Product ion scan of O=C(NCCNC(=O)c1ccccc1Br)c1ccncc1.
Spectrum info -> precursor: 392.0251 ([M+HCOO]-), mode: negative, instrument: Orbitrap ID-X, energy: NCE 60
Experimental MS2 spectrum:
mz:41.9982 ab:40 <CNO-> / mz:44.9979 ab:8 / mz:78.9187 ab:100 <Br-> / mz:121.0407 ab:3 <C6H5N2O->
